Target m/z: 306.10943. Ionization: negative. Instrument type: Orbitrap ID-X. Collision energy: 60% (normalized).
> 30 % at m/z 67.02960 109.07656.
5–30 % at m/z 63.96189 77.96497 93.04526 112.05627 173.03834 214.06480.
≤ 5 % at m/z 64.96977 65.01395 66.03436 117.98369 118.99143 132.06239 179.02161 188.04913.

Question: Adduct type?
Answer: [M-H]-
Question: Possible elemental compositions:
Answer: C12H19F2N3O2S (+0.3 ppm), C14H23ClFNOS (-1.9 ppm), C7H20ClF2N7S (+3.1 ppm), C15H21N3S2 (-3.2 ppm), C11H18FN3O6 (-4.1 ppm); 18 CHNOPSFCl formulas within 5 ppm
Question: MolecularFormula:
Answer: C12H19F2N3O2S
Question: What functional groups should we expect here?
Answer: sulfonamide; pyrazole
Question: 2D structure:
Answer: n1cc(S(=O)(=O)NC2CCC(F)(F)CC2)cn1C(C)C
